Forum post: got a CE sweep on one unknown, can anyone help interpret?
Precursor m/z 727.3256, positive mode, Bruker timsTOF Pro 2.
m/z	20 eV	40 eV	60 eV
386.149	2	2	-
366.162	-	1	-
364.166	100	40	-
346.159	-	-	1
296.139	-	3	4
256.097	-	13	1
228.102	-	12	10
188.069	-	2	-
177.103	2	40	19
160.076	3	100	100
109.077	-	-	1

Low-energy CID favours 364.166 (C21H22N3O3+), whereas high-energy CID favours 160.076 (C10H10NO+).
1. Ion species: [2M+H]+
2. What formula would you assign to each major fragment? 364.166 C21H22N3O3+, 177.103 C10H13N2O+, 160.076 C10H10NO+
3. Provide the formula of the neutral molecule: C21H21N3O3
4. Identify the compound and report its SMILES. COc1ccc2[nH]cc(CC(=O)Nc3cccc(NC(=O)C4CC4)c3)c2c1
